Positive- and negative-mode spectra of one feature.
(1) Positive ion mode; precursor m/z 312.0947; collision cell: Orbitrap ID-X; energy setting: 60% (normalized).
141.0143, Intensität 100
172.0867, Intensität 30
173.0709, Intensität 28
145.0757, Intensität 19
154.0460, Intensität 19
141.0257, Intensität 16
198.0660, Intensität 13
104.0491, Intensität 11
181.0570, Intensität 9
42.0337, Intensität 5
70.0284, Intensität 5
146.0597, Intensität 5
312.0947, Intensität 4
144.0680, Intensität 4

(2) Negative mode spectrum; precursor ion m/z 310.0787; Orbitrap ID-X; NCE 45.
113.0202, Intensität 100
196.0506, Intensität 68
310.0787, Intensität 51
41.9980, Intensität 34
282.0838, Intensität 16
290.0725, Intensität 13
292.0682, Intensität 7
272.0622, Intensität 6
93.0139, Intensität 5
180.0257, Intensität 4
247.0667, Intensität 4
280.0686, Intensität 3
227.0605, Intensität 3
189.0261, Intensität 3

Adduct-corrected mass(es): 311.0874 from 312.0947 as [M+H]+; 311.0860 from 310.0787 as [M-H]-.
- Which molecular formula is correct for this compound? C17H11F2N3O
- Major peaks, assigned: from the [M-H]- precursor, 290.0725 C17H9FN3O-, 282.0838 C16H10F2N3-, 196.0506 C11H6N3O-, 113.0202 C6H3F2-, 41.9980 CNO-
- Molecular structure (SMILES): O=C(Nc1cnc(-c2ccccc2)nc1)c1ccc(F)c(F)c1
